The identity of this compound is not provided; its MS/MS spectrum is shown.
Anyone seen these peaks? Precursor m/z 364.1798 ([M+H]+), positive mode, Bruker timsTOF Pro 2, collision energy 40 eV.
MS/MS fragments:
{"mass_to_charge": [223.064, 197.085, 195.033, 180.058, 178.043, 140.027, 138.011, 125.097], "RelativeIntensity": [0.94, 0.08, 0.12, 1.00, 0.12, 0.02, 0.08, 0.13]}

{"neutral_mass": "363.1714", "precursor_ion": "C19H27ClN3O2+", "fragments": "223.064 C11H12ClN2O+; 195.033 C9H8ClN2O+; 180.058 C10H11ClN+; 178.043 C10H9ClN+; 125.097 C8H13O+", "formula": "C19H26ClN3O2", "rdbe": "8", "groups": "aniline nitrogen; urea; benzene ring; pyrrolidine; aryl chloride", "smiles": "C=C(C)C1OCCC1CNC(=O)NC1CCN(c2cccc(Cl)c2)C1", "name": "1-[1-(3-chlorophenyl)pyrrolidin-3-yl]-3-{[2-(prop-1-en-2-yl)oxolan-3-yl]methyl}urea"}
